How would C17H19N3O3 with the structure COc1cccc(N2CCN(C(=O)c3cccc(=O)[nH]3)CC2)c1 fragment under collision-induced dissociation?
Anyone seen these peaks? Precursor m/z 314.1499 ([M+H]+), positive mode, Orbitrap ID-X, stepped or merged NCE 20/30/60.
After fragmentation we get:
56.0492:9 66.0335:6 94.0284:43 112.0390:91 121.0395:21 140.0340:26 150.0911:13 165.0655:100 191.0812:41 271.1077:38 314.1497:59
